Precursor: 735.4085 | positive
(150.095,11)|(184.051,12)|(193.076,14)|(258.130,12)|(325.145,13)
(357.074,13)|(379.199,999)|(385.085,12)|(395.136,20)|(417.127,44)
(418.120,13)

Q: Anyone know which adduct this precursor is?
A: [2M+Na]+
Q: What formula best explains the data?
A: C21H28N2O3
Q: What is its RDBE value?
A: 9
Q: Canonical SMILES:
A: O=C(c1ccccc1)N1CCC(C(=O)N2CCC(O)C23CCCC3)CC1
Q: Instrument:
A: Bruker timsTOF Pro 2
Q: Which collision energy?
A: stepped 20/40/60 eV
Q: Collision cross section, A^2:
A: 264.8
